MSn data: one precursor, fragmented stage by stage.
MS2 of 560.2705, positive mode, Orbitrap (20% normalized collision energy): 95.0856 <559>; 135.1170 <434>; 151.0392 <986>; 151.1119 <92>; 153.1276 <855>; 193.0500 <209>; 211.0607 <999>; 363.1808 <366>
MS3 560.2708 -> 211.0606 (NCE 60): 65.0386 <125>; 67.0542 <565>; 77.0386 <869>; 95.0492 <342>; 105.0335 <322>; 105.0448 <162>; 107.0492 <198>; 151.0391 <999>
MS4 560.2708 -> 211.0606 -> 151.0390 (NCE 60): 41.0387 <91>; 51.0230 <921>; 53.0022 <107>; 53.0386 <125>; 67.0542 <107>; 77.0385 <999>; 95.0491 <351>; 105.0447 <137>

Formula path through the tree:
C26H42NO12+ -(C16H31NO7)-> C10H11O5+ -(C2H4O2)-> C8H7O3+
Ionized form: [M+NH4]+. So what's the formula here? C26H38O12. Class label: Organic oxygen compounds > Organooxygen compounds > Carbohydrates and carbohydrate conjugates. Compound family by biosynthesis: Terpenoids / Monoterpenoids / Secoiridoid monoterpenoids. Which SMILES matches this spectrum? CC=C1C(OC2OC(CO)C(O)C(O)C2O)OC=C2C(=O)OC3CC(C(C)CO)C(COC(=O)CC21)C3C. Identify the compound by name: Jasminin.
